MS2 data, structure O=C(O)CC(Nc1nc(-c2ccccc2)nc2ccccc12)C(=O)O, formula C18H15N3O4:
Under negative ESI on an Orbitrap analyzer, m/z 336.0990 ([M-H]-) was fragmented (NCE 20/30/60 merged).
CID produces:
220.087 <1.00>(C14H10N3-)  117.045 <0.49>  115.003 <0.23>(C4H3O4-)  292.107 <0.18>(C17H14N3O2-)  336.097 <0.17>(C18H14N3O4-)  71.013 <0.08>(C3H3O2-)  142.040 <0.06>(C8H4N3-)  248.118 <0.04>(C16H14N3-)
193.076 <0.02>
